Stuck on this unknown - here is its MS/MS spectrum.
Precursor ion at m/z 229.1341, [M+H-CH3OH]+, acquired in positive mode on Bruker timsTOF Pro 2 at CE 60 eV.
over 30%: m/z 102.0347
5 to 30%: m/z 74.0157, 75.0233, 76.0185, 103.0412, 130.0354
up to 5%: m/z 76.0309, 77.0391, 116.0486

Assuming [M+H-CH3OH]+, subtracting the adduct gives 229.1341 + 31.0189 = 260.1530 Da for the neutral.
8 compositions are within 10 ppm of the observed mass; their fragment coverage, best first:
C15H20N2O2 +2.2 ppm, 90%
C12H21FN2O3 -2.2 ppm, 62%
C8H17FN8O +8.1 ppm, 35%
C13H25O3P -4.2 ppm, 4%
C14H25ClO2 -4.9 ppm, 0%
With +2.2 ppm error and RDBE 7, C15H20N2O2 fits the fragments better than the alternatives.
Consistent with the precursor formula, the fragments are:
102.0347 C7H4N+, loss of C7H13NO
76.0309 C6H4+, loss of C8H13N2O
75.0233 C6H3+, loss of C8H14N2O
74.0157 C6H2+, loss of C8H15N2O
Which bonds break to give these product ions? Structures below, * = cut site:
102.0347 *c1cccc(C#N)c1
76.0309 *c1cccc(*)c1
75.0233 *c1cccc(*)c1
74.0157 *c1cccc(*)c1
The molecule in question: 3-cyano-N-(2-methoxyethyl)-N-(2-methylpropyl)benzamide (C15H20N2O2), SMILES COCCN(CC(C)C)C(=O)c1cccc(C#N)c1.
Other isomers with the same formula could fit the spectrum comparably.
